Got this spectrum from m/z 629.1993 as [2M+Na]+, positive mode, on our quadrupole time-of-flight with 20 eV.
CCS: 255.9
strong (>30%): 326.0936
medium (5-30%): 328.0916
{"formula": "C15H17N3O2S", "precursor_ion": "C30H34N6NaO4S2+"}
